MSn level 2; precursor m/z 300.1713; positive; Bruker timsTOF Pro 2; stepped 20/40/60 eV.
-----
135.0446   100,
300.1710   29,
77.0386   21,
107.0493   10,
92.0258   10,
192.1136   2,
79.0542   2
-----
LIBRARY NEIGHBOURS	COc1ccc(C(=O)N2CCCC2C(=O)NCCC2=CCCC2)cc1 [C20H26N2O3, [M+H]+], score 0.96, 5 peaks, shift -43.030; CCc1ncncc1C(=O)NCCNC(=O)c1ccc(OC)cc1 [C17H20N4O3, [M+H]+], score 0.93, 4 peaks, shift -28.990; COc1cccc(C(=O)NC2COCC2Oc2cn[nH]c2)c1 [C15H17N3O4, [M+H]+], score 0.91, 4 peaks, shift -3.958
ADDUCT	[M+H]+
FORMULA	C17H21N3O2
FRAGMENTS	135.0446 C8H7O2+; 107.0493 C7H7O+; 77.0386 C6H5+
DIAGNOSTIC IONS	135.0446 = methylenedioxybenzyl or methoxybenzoyl; 77.0386 = phenyl
SMILES	c1(C)cc(C2CCCN(C(=O)c3ccc(OC)cc3)C2)n[nH]1
